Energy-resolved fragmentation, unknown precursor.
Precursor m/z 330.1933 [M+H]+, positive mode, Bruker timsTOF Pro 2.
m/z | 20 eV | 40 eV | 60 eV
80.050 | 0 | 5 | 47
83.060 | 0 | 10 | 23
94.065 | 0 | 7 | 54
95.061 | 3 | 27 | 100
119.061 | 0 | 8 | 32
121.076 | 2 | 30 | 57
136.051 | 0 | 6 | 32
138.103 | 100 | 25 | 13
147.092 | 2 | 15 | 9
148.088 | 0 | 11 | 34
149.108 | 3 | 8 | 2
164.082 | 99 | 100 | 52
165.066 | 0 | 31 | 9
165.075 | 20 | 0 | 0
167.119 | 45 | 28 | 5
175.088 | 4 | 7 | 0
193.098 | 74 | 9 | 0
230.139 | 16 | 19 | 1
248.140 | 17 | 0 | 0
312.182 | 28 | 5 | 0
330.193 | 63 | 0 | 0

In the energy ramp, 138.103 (C7H12N3+) starts as the base peak and 95.061 (C5H7N2+) ends as it.
{"fragments": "312.182 C17H22N5O+, 248.140 C13H18N3O2+, 230.139 C12H16N5+, 193.098 C10H13N2O2+, 167.119 C9H15N2O+, 165.066 C8H9N2O2+, 164.082 C8H10N3O+, 148.088 C8H10N3+", "formula": "C17H23N5O2", "smiles": "Cn1cc(C2OCCCC2C(=O)Nc2cc(C3CC3)n(C)n2)cn1"}
